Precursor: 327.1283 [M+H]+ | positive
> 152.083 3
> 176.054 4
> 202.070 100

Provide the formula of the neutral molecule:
C17H18N4OS
MS2 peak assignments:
202.070 C12H12NS+; 176.054 C10H10NS+; 152.083 C7H10N3O+
Compound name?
N-[1-(4-methyl-2-phenyl-1,3-thiazol-5-yl)ethyl]-2-(1H-pyrazol-1-yl)acetamide
What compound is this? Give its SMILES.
Cc1nc(-c2ccccc2)sc1C(C)NC(=O)Cn1cccn1
Which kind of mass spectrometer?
Bruker timsTOF Pro 2
Which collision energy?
20 eV
Collision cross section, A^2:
179.2
